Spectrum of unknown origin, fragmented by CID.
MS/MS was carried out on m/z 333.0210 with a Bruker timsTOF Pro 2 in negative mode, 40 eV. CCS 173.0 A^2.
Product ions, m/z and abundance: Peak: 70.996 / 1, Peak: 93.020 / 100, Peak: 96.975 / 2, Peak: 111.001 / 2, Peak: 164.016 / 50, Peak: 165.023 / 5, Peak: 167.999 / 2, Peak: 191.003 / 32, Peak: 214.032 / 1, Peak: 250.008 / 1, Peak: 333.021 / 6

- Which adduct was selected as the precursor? [M-H]-
- Which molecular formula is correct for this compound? C14H11ClN4O2S
- Best-matching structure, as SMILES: O=C(Cc1csc(-c2nnc[nH]2)n1)OCc1ccc(Cl)cc1
- Proper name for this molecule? (4-chlorophenyl)methyl 2-[2-(4H-1,2,4-triazol-3-yl)-1,3-thiazol-4-yl]acetate
